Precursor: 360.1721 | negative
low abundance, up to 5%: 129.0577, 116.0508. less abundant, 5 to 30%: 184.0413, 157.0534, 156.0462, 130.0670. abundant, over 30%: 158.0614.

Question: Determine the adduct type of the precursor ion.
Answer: [M-H]-
Question: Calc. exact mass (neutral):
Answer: 361.1790
Question: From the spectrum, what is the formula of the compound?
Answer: C22H23N3O2
Question: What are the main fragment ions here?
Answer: 184.0413 C11H6NO2-; 158.0614 C10H8NO-; 130.0670 C9H8N-
Question: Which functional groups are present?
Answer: amide; aniline nitrogen; benzene ring; pyridine; piperidine
Question: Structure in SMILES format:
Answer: [nH]1c(=O)c(CC(=O)Nc2ccccc2N2CCCCC2)cc2ccccc12
Question: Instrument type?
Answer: Bruker timsTOF Pro 2
Question: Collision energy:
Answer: 60 eV
Question: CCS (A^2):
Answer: 186.7
